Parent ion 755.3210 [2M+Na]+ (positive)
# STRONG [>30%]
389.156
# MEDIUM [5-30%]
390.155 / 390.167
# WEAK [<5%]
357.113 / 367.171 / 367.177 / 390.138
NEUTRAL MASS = 366.1667
FORMULA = C18H21F3N4O
FRAGMENTS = 389.156 C18H21F3N4NaO+
GROUPS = urea, benzene ring, pyrrolidine, pyrazole, trifluoromethyl
SMILES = c1cc(C)c(C)c(C2CCCN2C(=O)Nc2cn(C)nc2C(F)(F)F)c1
INSTRUMENT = Bruker timsTOF Pro 2
COLLISION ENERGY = 20/40/60 eV combined
CCS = 256.1
